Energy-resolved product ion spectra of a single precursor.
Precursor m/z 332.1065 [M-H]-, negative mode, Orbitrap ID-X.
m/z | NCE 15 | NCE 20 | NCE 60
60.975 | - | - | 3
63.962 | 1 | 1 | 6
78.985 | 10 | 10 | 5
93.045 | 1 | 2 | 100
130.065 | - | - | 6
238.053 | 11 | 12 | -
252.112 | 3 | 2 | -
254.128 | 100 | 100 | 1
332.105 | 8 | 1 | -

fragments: 254.128 C15H16N3O-
formula: C16H19N3O3S
smiles: Cc1ccc(C)c(N(CC(=O)Nc2cccnc2)S(C)(=O)=O)c1
